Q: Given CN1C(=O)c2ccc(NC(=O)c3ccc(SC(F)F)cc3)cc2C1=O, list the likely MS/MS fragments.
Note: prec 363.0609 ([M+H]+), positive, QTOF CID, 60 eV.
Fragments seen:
	95.0292/6%
	108.0029/6% (C6H4S+)
	109.0109/35% (C6H5S+)
	127.0366/4%
	135.9982/14% (C7H4OS+)
	137.0061/100% (C7H5OS+)
	139.0019/14%
	187.0031/17% (C8H5F2OS+)
